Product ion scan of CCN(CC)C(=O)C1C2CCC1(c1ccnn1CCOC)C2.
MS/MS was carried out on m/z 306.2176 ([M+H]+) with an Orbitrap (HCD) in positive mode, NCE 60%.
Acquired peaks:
* 159.091,39%
* 157.076,24%
* 145.076,29%
* 133.076,65%
* 130.065,27%
* 119.060,47%
* 107.060,28%
* 81.044,26%
* 79.054,35%
* 74.096,97%
* 67.054,39%
* 59.049,100%
